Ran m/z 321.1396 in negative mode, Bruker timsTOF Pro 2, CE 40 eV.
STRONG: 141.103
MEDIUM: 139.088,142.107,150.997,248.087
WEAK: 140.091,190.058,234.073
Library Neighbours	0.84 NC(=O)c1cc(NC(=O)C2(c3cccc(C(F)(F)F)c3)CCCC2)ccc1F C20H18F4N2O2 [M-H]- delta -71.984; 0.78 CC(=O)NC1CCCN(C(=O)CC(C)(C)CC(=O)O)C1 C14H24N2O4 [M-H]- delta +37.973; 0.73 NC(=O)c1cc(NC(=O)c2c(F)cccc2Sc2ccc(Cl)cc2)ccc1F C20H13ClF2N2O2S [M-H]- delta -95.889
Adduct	[M-H]-
Formula	C15H22N4O2S
Groups	amide; urea; thioether; pyridine; piperidine
Smiles	CCSc1ccc(NC(=O)N2CCCC(NC(C)=O)C2)cn1
